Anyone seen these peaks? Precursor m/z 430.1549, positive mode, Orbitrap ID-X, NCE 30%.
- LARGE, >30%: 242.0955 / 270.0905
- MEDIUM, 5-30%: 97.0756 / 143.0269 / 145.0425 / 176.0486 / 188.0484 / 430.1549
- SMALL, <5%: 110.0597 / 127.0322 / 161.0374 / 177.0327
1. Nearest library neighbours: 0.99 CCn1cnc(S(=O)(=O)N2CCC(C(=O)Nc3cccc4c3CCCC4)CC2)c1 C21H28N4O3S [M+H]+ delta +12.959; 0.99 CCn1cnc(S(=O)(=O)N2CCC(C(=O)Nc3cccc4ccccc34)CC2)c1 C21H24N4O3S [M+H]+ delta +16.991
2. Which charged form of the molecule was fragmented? [M+H]+
3. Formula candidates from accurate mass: C20H23N5O4S (+1.3 ppm), C18H31ClF2NO2PS (+1.5 ppm), C12H27F3N3O8P (-2.7 ppm); 95 CHNOPSFCl formulas within 5 ppm
4. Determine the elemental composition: C20H23N5O4S
5. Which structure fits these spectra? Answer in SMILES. CCn1cnc(S(=O)(=O)N2CCC(C(=O)Nc3cccc(-c4ccno4)c3)CC2)c1
6. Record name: 1-[(1-ETHYL-1H-IMIDAZOL-4-YL)SULFONYL]-N-[3-(1,2-OXAZOL-5-YL)PHENYL]PIPERIDINE-4-CARBOXAMIDE
